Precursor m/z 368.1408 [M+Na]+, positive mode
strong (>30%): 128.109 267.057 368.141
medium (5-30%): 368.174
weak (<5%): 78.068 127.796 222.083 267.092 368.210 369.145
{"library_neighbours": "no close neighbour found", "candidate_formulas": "C18H20F5N (0.0 ppm), C12H22F3N3O5 (+1.2 ppm), C18H23N3O2S (+1.4 ppm), C9H24ClN7O5 (-3.4 ppm), C13H23F4N3OS (+5.2 ppm); 58 CHNOPSFCl formulas within 10 ppm", "formula": "C18H23N3O2S", "groups": "tertiary amine; thioether; benzene ring; morpholine; pyrimidine", "smiles": "Cc1c(-c2ccccc2)[nH]c(SCCN2CCOC(C)C2)nc1=O", "instrument": "Bruker timsTOF Pro 2", "collision_energy": "stepped 20/40/60 eV", "ccs": "188.9"}
